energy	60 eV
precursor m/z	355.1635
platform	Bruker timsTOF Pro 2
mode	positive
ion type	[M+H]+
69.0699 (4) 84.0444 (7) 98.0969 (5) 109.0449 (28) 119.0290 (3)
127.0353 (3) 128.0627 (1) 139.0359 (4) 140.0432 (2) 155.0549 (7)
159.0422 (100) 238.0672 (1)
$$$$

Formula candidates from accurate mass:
C18H21F3N2O2 (+2.0 ppm), C16H26F3O3P (-2.7 ppm), C12H26N4O6S (-3.1 ppm), C17H23FN2O5 (-8.1 ppm); 65 CHNOPSFCl formulas within 10 ppm
Which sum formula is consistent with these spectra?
C18H21F3N2O2
Structural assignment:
O=C(NCc1ccc(C(F)(F)F)cc1)C1CC(=O)N(C2CCCC2)C1
